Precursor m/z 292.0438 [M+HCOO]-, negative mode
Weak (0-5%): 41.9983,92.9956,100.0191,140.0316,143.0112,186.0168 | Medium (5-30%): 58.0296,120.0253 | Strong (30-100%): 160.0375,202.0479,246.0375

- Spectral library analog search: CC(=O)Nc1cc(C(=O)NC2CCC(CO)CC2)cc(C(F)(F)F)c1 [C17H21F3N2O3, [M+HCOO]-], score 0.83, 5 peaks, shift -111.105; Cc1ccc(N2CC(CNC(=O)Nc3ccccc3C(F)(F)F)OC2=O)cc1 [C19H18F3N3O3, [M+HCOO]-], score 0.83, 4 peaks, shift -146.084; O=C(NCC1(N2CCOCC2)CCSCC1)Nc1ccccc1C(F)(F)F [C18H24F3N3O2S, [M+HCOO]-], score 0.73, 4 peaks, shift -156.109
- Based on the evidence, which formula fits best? C10H8F3NO3
- Formula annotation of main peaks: 246.0375 C10H7F3NO3-, 202.0479 C9H7F3NO-, 160.0375 C7H5F3N-
- Annotated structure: c1(C(=O)O)cc(NC(C)=O)cc(C(F)(F)F)c1
- MS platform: Orbitrap ID-X, MSn scans merged into one pseudo-MS2
- Which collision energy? merged NCE 15/20/40/60
